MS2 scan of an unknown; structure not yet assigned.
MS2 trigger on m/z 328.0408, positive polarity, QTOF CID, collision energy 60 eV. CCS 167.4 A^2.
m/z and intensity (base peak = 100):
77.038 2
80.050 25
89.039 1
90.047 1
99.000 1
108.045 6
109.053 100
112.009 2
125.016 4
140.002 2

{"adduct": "[M+H]+", "formula": "C14H14ClNO4S", "groups": "phenol, methoxy, aniline nitrogen, sulfonamide, benzene ring, aryl chloride", "smiles": "c1c(Cl)c(C)cc(OC)c1S(=O)(=O)Nc1ccccc1O", "name": "5-chloro-N-(2-hydroxyphenyl)-2-methoxy-4-methylbenzene-1-sulfonamide"}
